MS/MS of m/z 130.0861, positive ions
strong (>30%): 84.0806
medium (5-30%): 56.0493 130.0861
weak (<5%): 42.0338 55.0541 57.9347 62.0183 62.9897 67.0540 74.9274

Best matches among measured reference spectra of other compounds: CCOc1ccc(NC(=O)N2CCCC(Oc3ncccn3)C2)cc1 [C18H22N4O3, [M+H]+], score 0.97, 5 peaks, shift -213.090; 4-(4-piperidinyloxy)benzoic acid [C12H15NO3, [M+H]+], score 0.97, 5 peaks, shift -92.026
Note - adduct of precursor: [M+H]+
Neutral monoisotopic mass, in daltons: 129.0790
Molecular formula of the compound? C6H11NO2
Peak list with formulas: 84.0806 C5H10N+, 56.0493 C3H6N+, 55.0541 C4H7+
Assigned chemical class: Organic acids and derivatives > Carboxylic acids and derivatives > Amino acids, peptides, and analogues
Which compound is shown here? L-pipecolate
What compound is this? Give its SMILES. C1CCCNC1C(=O)O
MS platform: Orbitrap ID-X
Energy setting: stepped or merged NCE 20/30/60
